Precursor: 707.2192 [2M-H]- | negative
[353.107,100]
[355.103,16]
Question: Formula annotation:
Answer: C20H19ClN2O2
Question: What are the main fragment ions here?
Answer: 353.107 C20H18ClN2O2-
Question: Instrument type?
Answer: Bruker timsTOF Pro 2
Question: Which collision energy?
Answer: 20 eV
Question: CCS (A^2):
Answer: 261.1
